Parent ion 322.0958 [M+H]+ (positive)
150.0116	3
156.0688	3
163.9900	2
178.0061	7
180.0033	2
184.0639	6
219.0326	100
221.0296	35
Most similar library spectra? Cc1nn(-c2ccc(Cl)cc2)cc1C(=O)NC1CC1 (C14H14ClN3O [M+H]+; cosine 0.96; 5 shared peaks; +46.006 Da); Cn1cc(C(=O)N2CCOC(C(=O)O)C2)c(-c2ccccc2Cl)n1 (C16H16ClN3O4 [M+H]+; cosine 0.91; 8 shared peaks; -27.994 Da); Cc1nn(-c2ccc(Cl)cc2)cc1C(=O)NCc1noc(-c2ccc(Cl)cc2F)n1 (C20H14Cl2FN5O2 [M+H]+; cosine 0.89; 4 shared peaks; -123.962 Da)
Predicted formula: C15H16ClN3O3
What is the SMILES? CC(CNC(=O)c1cn(C)nc1-c1ccccc1Cl)C(=O)O
Which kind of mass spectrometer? Bruker timsTOF Pro 2
Which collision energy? 40 eV
Collision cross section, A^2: 168.3
